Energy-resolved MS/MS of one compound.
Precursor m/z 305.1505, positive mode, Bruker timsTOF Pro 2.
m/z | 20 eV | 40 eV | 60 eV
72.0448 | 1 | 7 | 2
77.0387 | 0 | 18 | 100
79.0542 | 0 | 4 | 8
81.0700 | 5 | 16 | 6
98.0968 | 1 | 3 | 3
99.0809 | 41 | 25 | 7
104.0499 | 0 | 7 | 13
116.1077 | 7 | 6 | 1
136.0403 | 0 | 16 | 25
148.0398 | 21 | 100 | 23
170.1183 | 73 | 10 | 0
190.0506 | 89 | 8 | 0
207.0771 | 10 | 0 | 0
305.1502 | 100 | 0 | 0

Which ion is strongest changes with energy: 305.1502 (C16H21N2O4+) at the low end, 77.0387 (C6H5+) at the high end.
Adduct	[M+H]+
Fragments	207.0771 C10H11N2O3+; 190.0506 C10H8NO3+; 170.1183 C9H16NO2+; 148.0398 C8H6NO2+; 136.0403 C7H6NO2+; 104.0499 C7H6N+; 99.0809 C6H11O+; 81.0700 C6H9+
Formula	C16H20N2O4
Smiles	CC(NC(=O)CCn1c(=O)oc2ccccc21)C1CCCO1
